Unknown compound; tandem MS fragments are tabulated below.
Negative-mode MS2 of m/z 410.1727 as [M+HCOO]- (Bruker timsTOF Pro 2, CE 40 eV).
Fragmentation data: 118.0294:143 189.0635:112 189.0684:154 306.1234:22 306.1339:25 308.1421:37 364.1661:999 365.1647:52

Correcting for [M+HCOO]-, the parent compound comes out at 410.1727 - 44.9982 = 365.1745 Da.
55 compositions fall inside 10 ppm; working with C21H23N3O3 (+1.5 ppm; RDBE 12).
Annotated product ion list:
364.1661 C21H22N3O3-, loss of formic acid from the adduct (CH2O2)
308.1421 C18H18N3O2-, loss of C4H6O3
189.0684 C10H9N2O2-, loss of C12H15NO3
118.0294 C7H4NO-, loss of C15H20N2O4
The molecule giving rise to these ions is N(CC)C(=O)c1cccc(NC(=O)c2ccc3c(c2)CCN3C(=O)CC)c1 (C21H23N3O3).
